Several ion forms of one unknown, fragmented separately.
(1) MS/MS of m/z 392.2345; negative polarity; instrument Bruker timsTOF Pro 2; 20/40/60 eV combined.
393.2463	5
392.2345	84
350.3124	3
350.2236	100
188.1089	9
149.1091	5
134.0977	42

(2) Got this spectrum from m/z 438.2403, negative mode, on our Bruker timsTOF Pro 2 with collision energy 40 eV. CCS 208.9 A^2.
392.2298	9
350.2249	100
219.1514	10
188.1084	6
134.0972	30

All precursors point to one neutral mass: 393.2418 from 392.2345 as [M-H]-, 393.2421 from 438.2403 as [M+HCOO]-.
1. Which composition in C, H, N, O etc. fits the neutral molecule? C24H31N3O2
2. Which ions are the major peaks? from the [M+HCOO]- precursor, 350.2249 C22H28N3O-; 219.1514 C13H19N2O-; 188.1084 C12H14NO-; 134.0972 C9H12N-
3. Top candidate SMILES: C(C)N(CCNC(=O)CCC1CN(C(C)=O)c2ccccc21)c1cccc(C)c1
